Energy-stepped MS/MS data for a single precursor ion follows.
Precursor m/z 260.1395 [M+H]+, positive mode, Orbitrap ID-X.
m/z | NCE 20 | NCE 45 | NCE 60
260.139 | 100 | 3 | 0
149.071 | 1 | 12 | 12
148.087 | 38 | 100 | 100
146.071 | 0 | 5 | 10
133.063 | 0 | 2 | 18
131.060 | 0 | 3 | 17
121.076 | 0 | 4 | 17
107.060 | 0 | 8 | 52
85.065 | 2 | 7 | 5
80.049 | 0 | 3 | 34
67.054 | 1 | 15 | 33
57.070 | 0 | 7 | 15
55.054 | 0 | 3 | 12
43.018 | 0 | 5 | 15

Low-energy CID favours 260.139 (C14H18N3O2+), whereas high-energy CID favours 148.087 (C8H10N3+).
Question: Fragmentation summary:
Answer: 148.087 C8H10N3+, 133.063 C7H7N3+, 131.060 C8H7N2+, 80.049 C5H6N+, 67.054 C5H7+, 57.070 C4H9+, 55.054 C4H7+, 43.018 C2H3O+
Question: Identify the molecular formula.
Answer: C14H17N3O2
Question: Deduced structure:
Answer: Cc1[nH]nc2cc(NC(=O)C3CCOCC3)ccc12
